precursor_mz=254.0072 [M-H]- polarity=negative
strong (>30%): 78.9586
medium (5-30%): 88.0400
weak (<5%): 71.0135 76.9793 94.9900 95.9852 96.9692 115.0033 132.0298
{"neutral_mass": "255.0144", "formula": "C6H10NO8P", "np_class": "Amino acids and Peptides / Small peptides / Dipeptides", "smiles": "O=C(O)CC(NC(=O)CP(=O)(O)O)C(=O)O", "name": "Sparfosic acid", "instrument": "Orbitrap ID-X", "collision_energy": "NCE 60"}
